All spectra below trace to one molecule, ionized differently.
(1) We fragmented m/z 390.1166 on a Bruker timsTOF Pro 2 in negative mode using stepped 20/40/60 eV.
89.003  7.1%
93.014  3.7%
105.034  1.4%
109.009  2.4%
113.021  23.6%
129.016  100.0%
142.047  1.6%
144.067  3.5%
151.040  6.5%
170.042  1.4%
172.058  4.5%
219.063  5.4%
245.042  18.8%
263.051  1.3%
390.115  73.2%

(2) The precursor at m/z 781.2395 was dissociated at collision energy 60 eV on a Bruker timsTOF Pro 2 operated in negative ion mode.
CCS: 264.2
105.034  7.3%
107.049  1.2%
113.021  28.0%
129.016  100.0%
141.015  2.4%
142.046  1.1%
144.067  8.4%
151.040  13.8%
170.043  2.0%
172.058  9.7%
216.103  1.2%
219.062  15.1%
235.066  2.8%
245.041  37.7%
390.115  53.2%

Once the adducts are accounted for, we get 391.1239 from 390.1166 as [M-H]-; 391.1234 from 781.2395 as [2M-H]-.
Formula: C20H19F2NO5
Fragments: from the [2M-H]- precursor, 172.058 C8H8F2NO-, 144.067 C6H10NO3-, 129.016 C6H3F2O-, 113.021 C6H3F2-, 105.034 C7H5O-
Smiles: O1CCN(C(=O)C(Oc2ccc(F)c(F)c2)c2ccccc2)CC1CC(=O)O
